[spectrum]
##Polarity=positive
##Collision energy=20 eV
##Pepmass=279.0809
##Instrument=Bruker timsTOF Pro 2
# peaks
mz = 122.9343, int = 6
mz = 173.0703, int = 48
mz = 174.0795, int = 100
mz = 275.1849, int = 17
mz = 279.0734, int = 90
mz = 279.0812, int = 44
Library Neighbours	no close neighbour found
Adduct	[M+H-CH3OH]+
Formula	C14H18N2O4S
Fragments	174.0795 C10H10N2O+; 173.0703 C10H9N2O+
Smiles	COC(C)CS(=O)(=O)Nc1cccc(-c2ncco2)c1C
Name	2-methoxy-N-[2-methyl-3-(1,3-oxazol-2-yl)phenyl]propane-1-sulfonamide
